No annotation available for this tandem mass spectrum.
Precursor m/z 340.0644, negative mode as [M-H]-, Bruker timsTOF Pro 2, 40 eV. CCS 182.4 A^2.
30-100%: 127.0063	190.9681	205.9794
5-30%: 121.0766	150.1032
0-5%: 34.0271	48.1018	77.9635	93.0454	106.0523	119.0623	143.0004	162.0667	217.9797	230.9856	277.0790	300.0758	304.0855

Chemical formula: C13H16ClN5O2S. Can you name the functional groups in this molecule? aniline nitrogen; sulfonamide; pyridine; piperidine; imidazole; aryl chloride. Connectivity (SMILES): Nc1ncc(Cl)cc1S(=O)(=O)N1CCC(c2ncc[nH]2)CC1. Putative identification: 5-chloro-3-{[4-(1H-imidazol-2-yl)piperidin-1-yl]sulfonyl}pyridin-2-amine.
